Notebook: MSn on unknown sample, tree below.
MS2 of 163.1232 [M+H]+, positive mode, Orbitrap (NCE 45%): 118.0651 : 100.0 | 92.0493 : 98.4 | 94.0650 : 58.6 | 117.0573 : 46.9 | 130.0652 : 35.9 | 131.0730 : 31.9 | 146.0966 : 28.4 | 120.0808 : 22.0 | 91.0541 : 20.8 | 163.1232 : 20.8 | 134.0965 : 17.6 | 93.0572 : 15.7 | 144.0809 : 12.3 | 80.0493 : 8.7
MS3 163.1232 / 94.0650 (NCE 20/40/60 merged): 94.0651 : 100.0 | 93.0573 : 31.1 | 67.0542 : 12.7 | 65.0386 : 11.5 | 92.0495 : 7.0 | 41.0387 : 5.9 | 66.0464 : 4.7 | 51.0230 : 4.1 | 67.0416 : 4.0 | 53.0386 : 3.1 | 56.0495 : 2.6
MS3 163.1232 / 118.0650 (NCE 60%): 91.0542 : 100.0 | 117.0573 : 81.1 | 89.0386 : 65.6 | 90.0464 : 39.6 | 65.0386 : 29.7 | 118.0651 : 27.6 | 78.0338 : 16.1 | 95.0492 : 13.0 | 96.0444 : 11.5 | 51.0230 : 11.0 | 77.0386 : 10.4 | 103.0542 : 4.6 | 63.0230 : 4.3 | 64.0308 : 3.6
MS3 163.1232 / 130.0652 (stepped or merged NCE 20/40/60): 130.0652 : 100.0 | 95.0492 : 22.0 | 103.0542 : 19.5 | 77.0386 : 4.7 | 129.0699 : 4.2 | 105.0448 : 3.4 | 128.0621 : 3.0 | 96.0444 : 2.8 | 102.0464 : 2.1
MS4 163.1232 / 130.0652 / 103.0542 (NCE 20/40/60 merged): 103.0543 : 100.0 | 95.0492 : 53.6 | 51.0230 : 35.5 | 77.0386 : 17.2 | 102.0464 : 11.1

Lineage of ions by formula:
C10H15N2+, minus C4H7N gives C6H8N+
C10H15N2+, minus C2H7N gives C8H8N+
C10H15N2+, minus CH7N gives C9H8N+, minus CHN gives C8H7+
Chemical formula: C10H14N2. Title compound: 3-(piperidin-2-yl)pyridine. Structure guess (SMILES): c1cncc(C2CCCCN2)c1. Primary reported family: Solanaceae.
